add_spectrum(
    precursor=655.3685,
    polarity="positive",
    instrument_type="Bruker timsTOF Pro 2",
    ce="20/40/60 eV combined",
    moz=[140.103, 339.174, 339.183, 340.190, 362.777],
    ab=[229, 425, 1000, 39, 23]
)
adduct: [2M+Na]+
formula: C17H24N4O2
precursor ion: C34H48N8NaO4+
fragments: 140.103 C6H15NNaO+
smiles: CCN(CC(C)(C)O)C(=O)NCc1cccc(-n2ccnc2)c1
name: 3-ethyl-3-(2-hydroxy-2-methylpropyl)-1-{[3-(1H-imidazol-1-yl)phenyl]methyl}urea
